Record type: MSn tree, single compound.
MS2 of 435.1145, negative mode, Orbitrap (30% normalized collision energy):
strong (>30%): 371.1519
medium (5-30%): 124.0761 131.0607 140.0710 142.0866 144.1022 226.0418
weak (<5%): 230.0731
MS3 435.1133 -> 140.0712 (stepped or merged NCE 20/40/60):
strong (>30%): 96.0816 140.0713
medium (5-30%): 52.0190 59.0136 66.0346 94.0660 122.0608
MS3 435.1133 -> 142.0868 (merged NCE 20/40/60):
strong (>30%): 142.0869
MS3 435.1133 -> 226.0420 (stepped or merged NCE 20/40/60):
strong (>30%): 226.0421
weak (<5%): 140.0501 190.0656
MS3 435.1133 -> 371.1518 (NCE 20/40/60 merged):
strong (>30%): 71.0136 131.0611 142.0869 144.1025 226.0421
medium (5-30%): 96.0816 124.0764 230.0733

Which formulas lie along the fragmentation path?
C21H24ClN2O4S- -(C14H12ClNO2S)-> C7H12NO2-
C21H24ClN2O4S- -(C7H15NO4S)-> C14H9ClN-
C21H24ClN2O4S- -(O2S)-> C21H24ClN2O2-
{"adduct": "[M-H]-", "formula": "C21H25ClN2O4S", "name": "Tianeptine", "smiles": "CN1c2ccccc2C(NCCCCCCC(=O)O)c2ccc(Cl)cc2S1(=O)=O"}
